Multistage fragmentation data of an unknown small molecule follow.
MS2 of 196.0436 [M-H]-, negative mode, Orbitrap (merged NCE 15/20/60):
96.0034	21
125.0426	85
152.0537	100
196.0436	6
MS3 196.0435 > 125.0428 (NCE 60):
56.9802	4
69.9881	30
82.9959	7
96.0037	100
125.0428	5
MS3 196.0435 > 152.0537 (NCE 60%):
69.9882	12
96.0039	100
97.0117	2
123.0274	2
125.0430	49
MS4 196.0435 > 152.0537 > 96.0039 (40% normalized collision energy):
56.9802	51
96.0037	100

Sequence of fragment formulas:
C9H10NO2S- -(CO2)-> C8H10NS- -(C3H6N)-> C5H4S-
{"formula": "C9H11NO2S", "smiles": "O=C(O)c1scnc1C1CCCC1", "name": "4-cyclopentyl-1,3-thiazole-5-carboxylic acid"}
